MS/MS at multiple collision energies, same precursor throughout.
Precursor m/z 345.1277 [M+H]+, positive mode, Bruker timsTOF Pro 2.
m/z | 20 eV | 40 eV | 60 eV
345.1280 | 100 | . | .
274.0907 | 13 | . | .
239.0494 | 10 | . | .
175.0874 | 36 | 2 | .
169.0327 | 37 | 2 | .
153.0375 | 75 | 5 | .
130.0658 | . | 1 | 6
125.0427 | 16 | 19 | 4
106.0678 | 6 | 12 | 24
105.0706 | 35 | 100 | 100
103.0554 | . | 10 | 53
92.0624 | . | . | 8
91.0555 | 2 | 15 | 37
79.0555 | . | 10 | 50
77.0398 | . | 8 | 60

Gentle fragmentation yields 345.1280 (C18H21N2O3S+) as the main ion, while stronger fragmentation makes 105.0706 (C8H9+) the main ion.
FRAGMENTS: 175.0874 C10H11N2O+; 169.0327 C8H9O2S+; 153.0375 C8H9OS+; 125.0427 C7H9S+; 105.0706 C8H9+; 103.0554 C8H7+; 91.0555 C7H7+; 79.0555 C6H7+
FORMULA: C18H20N2O3S
SMILES: Cc1ccc(S(=O)(=O)NC2CCN(c3ccccc3)C2=O)c(C)c1
